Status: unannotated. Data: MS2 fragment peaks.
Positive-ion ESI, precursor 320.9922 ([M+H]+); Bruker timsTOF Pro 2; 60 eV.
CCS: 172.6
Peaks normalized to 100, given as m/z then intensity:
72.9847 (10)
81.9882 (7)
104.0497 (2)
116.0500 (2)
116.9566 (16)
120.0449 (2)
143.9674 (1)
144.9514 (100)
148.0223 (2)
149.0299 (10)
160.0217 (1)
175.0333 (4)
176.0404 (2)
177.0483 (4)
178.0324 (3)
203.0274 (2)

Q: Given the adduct [M+H]+, what is the neutral mass? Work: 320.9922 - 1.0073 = 319.9849 Da.
formula_candidates=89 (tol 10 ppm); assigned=C14H9ClN2OS2; error=+1.4 ppm; rdbe=11
Main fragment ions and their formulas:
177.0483 C9H9N2S+, loss of C5HClOS
175.0333 C9H7N2S+, loss of C5H3ClOS
144.9514 C5H2ClOS+, loss of C9H8N2S
116.9566 C4H2ClS+, loss of C10H8N2OS
81.9882 C4H2S+, loss of C10H8ClN2OS
Structural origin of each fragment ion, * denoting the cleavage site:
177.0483 *Nc1ccc(-c2nccs2)cc1
175.0333 *Nc1ccc(-c2nccs2)cc1
144.9514 *C(=O)c1sccc1Cl
116.9566 *c1sccc1Cl
Thus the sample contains 3-chloro-N-[4-(1,3-thiazol-2-yl)phenyl]thiophene-2-carboxamide (C14H9ClN2OS2), drawn as c1cc(NC(=O)c2sccc2Cl)ccc1-c1nccs1.
